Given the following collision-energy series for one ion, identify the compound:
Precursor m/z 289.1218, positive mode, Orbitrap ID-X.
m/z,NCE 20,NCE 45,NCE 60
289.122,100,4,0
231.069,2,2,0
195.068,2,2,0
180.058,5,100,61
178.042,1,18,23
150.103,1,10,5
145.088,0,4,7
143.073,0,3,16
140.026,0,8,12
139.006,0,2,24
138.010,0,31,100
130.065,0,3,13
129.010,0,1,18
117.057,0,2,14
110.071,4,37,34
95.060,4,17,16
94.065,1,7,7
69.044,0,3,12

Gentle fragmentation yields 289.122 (C15H18ClN4+) as the main ion, while stronger fragmentation makes 138.010 (C7H5ClN+) the main ion.
- How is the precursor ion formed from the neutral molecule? [M+H]+
- Molecular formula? C15H17ClN4
- Structure, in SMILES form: Cc1nccc(NC2CCN(c3ccc(Cl)cc3)C2)n1
